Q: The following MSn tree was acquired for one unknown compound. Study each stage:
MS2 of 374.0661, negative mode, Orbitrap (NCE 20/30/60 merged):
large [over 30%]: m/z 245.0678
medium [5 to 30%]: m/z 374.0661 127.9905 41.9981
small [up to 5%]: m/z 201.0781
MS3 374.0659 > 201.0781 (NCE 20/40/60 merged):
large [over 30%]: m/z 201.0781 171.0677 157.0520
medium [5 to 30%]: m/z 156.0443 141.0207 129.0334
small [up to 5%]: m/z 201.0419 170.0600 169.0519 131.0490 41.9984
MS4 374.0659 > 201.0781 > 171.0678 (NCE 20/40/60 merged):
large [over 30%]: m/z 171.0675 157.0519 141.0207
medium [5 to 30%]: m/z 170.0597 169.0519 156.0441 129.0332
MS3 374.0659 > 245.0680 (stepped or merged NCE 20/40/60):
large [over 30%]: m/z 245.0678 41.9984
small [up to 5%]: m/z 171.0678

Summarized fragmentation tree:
C16H13ClN5O4- -(C6H4ClNO3)-> C10H9N4O- -(CH2O)-> C9H7N4-
C16H13ClN5O4- -(C5H4ClNO)-> C11H9N4O3-
Precursor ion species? [M-H]-. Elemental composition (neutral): C16H14ClN5O4. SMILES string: Cn1c(=O)[nH]c(=O)c2cc(C(=O)NCCOc3ncccc3Cl)cnc21.
